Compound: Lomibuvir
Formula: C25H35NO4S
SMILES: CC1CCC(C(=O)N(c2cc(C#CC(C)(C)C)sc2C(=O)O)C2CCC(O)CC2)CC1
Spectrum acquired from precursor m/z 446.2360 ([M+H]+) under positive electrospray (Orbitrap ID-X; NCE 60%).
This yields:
strong, over 30%: m/z 55.054 [C4H7+]; 81.070 [C6H9+]; 97.101 [C7H13+]; 206.064 [C11H12NOS+]; 208.080 [C11H14NOS+]; 244.080 [C14H14NOS+]; 253.093 [C16H15NS+]; 258.132 [C16H20NS+]; 268.116 [C17H18NS+]; 271.103 [C16H17NOS+]; 286.127 [C17H20NOS+]
medium, 5 to 30%: m/z 270.096 [C16H16NOS+]
